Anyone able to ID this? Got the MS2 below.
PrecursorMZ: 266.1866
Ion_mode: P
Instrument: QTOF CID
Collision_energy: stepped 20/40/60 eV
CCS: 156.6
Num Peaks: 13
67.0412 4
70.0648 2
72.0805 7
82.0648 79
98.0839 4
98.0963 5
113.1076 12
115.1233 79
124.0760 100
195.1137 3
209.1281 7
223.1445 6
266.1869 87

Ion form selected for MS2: [M+H]+. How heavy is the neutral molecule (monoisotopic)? 265.1790. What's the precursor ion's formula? C14H24N3O2+. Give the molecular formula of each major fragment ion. 223.1445 C12H19N2O2+, 209.1281 C11H17N2O2+, 124.0760 C7H10NO+, 115.1233 C6H15N2+, 113.1076 C6H13N2+, 98.0963 C6H12N+, 82.0648 C5H8N+, 72.0805 C4H10N+. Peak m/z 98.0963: C6H12N+. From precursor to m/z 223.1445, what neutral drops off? C2H5N. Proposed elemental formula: C14H23N3O2. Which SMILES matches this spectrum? c1(C(C)C(=O)N2CCN(C)CC2C)c(C)noc1C.
